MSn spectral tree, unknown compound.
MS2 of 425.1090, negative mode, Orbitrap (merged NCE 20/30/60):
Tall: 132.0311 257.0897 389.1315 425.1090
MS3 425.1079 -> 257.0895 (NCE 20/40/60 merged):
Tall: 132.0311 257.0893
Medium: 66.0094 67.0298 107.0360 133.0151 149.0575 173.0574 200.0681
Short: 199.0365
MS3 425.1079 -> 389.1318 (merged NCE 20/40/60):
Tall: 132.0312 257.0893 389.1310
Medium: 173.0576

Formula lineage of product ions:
C15H18ClN8O5- -(ClH)-> C15H17N8O5-
{"adduct": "[M+Cl]-", "formula": "C15H18N8O5", "class": "Nucleosides, nucleotides, and analogues > Purine nucleosides", "name": "Regadenoson", "smiles": "CNC(=O)c1cnn(-c2nc(N)c3ncn(C4OC(CO)C(O)C4O)c3n2)c1"}
